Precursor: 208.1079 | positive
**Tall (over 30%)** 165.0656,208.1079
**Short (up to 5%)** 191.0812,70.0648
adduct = [M+H]+
formula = C10H13N3O2
fragments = 191.0812 C10H11N2O2+; 165.0656 C8H9N2O2+
neutral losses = H3N (ammonia) to 191.0812
smiles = O=C(O)c1ccc(N2CCNCC2)nc1
instrument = Orbitrap ID-X
collision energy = NCE 20%
